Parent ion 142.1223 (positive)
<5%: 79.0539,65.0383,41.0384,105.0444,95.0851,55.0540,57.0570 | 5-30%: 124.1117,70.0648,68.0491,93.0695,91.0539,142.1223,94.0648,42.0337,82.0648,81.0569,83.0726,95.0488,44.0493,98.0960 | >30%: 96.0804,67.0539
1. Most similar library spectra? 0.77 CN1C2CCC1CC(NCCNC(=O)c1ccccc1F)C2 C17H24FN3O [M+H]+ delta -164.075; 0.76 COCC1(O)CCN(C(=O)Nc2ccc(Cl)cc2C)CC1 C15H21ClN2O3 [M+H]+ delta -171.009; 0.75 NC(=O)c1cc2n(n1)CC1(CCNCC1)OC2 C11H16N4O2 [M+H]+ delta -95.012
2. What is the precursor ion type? [M+H]+
3. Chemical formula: C8H15NO
4. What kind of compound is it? Alkaloids and derivatives > Tropane alkaloids
5. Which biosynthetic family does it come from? Alkaloids / Ornithine alkaloids / Tropane alkaloids
6. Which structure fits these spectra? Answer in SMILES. CN1C2CCC1CC(O)C2
7. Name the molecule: Tropine
8. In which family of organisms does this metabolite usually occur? Solanaceae
9. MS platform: Orbitrap ID-X
10. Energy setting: NCE 60%
